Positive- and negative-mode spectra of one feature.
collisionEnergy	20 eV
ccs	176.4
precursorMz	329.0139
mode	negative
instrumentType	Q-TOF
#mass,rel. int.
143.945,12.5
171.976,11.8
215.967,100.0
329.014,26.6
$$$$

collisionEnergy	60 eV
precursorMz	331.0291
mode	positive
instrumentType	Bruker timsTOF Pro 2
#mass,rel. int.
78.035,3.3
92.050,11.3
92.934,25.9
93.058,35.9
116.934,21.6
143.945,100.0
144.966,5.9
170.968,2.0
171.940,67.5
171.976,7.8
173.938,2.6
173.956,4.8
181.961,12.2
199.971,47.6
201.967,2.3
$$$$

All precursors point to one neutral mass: 330.0212 from 329.0139 as [M-H]-; 330.0218 from 331.0291 as [M+H]+.
{"formula": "C12H15BrN2O4", "fragments": "from the [M+H]+ precursor, 199.971 C7H7BrNO+; 181.961 C7H5BrN+; 171.940 C5H3BrNO+; 143.945 C4H3BrN+; 93.058 C6H7N+", "smiles": "CCn1cc(Br)cc1C(=O)N1CCOCC1C(=O)O", "name": "4-(4-bromo-1-ethyl-1H-pyrrole-2-carbonyl)morpholine-3-carboxylic acid"}
